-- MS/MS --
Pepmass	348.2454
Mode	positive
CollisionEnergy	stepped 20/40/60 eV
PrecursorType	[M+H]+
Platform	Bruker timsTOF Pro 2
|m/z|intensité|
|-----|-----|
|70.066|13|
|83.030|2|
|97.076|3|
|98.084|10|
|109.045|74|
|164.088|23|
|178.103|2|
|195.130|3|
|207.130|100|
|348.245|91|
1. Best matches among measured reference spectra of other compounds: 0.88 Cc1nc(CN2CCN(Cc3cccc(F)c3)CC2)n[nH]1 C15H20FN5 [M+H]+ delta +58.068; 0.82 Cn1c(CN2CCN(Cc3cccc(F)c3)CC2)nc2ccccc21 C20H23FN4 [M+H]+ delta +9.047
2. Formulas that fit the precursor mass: C20H30FN3O (+2.4 ppm), C20H33N3S (-4.0 ppm), C13H27F2N9 (+6.8 ppm), C15H33N5O2S (+7.6 ppm), C19H38ClNS (-9.3 ppm); 14 CHNOPSFCl formulas within 10 ppm
3. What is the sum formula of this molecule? C20H30FN3O
4. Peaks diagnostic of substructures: 109.045 = fluorobenzyl
5. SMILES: O=C(CCN1CCN(Cc2ccccc2F)CC1)NC1CCCCC1
